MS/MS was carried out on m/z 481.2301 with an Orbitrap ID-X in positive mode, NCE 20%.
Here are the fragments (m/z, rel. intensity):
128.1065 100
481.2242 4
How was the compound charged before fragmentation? [M+H]+. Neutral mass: 480.2234. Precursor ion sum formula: C23H29N8O4+. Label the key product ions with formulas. 128.1065 C7H14NO+. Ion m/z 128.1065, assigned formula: C7H14NO+. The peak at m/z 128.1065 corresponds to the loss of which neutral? C16H15N7O3. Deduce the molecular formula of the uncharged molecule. C23H28N8O4. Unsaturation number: 14. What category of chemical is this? Benzodiazines. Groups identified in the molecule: methoxy; tertiary amine; benzene ring; morpholine; pyrimidine. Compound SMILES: COc1c(OCCCN2CCOCC2)ccc2c3n(c(=NC(=O)c4cnc(N)nc4)nc12)CCN3. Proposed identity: Copanlisib.
